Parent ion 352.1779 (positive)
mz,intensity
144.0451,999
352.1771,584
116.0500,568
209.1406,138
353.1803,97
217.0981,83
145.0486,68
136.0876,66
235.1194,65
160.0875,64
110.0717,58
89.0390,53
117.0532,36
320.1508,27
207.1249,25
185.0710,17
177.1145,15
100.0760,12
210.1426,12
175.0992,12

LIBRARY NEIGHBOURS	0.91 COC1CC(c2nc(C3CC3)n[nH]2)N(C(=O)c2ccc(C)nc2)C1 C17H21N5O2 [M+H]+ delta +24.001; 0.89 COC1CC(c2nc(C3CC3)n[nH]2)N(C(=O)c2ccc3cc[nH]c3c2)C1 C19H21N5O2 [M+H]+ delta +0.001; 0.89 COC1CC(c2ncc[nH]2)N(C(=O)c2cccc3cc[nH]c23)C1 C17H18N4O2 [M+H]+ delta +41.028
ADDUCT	[M+H]+
NEUTRAL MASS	351.1695
CANDIDATE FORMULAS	C13H26ClF4N3O (+1.6 ppm), C11H23ClFN9O (+2.3 ppm), C19H21N5O2 (+3.1 ppm), C19H29NOS2 (+4.5 ppm), C10H24F3N5O5 (-6.6 ppm); 38 CHNOPSFCl formulas within 10 ppm
FORMULA	C19H21N5O2
GROUPS	amide, methoxy, benzene ring, indole, pyrrolidine
SMILES	COC1CC(c2nc(C3CC3)n[nH]2)N(C(=O)c2cccc3cc[nH]c23)C1
NAME	7-[(2S,4R)-2-(3-cyclopropyl-1H-1,2,4-triazol-5-yl)-4-methoxypyrrolidine-1-carbonyl]-1H-indole
INSTRUMENT	Bruker timsTOF Pro 2
COLLISION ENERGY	20/40/60 eV combined
CCS	186.8
